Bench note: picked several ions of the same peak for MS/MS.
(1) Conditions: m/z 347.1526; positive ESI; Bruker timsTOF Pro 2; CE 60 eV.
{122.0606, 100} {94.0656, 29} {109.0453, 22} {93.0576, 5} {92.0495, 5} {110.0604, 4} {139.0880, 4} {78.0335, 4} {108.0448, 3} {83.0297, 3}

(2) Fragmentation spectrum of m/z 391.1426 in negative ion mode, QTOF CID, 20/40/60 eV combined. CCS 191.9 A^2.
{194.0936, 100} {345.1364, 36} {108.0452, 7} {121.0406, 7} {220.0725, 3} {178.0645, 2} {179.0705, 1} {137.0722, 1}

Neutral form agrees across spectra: 346.1453 from 347.1526 as [M+H]+; 346.1444 from 391.1426 as [M+HCOO]-.
1. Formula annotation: C17H19FN4O3
2. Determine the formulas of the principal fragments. from the [M+HCOO]- precursor, 345.1364 C17H18FN4O3-; 220.0725 C10H10N3O3-; 194.0936 C9H12N3O2-; 121.0406 C6H5N2O-; 108.0452 C6H6NO-
3. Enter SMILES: COc1ccc(CNC(=O)CNC(=O)NCc2ccc(F)cc2)cn1
